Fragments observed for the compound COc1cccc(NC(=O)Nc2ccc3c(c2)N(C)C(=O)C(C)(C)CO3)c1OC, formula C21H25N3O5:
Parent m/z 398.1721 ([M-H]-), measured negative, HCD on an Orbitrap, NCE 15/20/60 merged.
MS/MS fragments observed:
152.0708:999[C8H10NO2-] 137.0474:712[C7H7NO2-] 122.0240:617 219.1128:343[C12H15N2O2-] 148.0270:278[C7H4N2O2-] 204.0894:263 398.1710:90[C21H24N3O5-] 203.0818:20[C11H11N2O2-]
